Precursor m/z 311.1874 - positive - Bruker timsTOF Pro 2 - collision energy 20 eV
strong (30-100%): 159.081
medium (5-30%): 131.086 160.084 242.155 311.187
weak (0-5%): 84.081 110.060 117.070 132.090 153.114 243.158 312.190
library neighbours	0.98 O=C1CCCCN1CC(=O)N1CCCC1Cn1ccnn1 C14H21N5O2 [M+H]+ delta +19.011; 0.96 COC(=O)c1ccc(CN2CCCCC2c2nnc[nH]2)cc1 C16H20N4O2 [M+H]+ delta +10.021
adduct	[M+H]+
neutral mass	310.1794
formula	C18H22N4O
smiles	O=C(N1CCC(n2ccnn2)CC1)C1(Cc2ccccc2)CC1
